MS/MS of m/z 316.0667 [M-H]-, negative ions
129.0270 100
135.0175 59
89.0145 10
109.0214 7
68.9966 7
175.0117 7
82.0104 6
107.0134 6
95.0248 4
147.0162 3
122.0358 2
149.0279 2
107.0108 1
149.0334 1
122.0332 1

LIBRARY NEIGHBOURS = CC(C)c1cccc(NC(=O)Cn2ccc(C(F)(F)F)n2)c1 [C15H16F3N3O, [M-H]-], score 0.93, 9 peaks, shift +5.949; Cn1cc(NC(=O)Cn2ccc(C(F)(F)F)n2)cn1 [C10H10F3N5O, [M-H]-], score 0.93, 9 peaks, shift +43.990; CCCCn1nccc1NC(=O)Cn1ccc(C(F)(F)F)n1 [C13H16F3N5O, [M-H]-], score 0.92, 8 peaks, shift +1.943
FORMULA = C11H10F3N5O3
PRECURSOR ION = C11H9F3N5O3-
FRAGMENTS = 147.0162 C5H2F3N2-; 135.0175 C4H2F3N2-; 129.0270 C5H3F2N2-; 95.0248 C4H3N2O-; 89.0145 C5HN2-; 68.9966 CF3-
SMILES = N(C(=O)Cn1ccc(C(F)(F)F)n1)c1cnn(CC(=O)O)c1
INSTRUMENT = Bruker timsTOF Pro 2
COLLISION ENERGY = 40 eV
CCS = 163.2
